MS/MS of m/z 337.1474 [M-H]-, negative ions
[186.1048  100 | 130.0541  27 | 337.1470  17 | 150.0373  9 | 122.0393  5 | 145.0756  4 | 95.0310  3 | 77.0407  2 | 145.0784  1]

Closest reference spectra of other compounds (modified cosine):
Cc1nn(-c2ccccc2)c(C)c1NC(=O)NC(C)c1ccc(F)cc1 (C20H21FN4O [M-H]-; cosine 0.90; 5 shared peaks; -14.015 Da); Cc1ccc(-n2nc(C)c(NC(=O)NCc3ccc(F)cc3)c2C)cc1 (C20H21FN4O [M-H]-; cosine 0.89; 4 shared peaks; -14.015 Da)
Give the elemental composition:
C19H19FN4O
Fragment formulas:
150.0373 C8H5FNO-; 130.0541 C8H6N2-; 122.0393 C7H5FN-
What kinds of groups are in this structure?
urea, benzene ring, pyrazole, aryl fluoride
Identify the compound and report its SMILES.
Cc1nn(-c2ccccc2)c(C)c1NC(=O)NCc1ccc(F)cc1
Which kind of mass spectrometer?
Bruker timsTOF Pro 2
CE:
20/40/60 eV combined
Collision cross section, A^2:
189.0
